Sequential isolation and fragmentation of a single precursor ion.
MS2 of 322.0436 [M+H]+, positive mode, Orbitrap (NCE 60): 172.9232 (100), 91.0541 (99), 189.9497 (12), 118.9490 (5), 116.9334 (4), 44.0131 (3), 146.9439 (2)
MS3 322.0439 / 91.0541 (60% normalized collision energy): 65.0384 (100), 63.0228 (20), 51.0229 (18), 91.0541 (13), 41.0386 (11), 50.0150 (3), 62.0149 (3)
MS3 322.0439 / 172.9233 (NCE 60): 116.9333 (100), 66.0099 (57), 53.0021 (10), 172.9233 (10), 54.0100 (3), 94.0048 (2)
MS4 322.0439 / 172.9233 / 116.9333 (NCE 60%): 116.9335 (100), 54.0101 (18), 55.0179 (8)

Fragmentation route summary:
C15H17BrNO2+, minus C8H10BrNO2 gives C7H7+
C15H17BrNO2+, minus C10H15N gives C5H2BrO2+, minus C2O2 gives C3H2Br+
- Neutral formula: C15H16BrNO2
- Canonical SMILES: Brc1ccc(C(=O)NC(C)CCc2ccccc2)o1
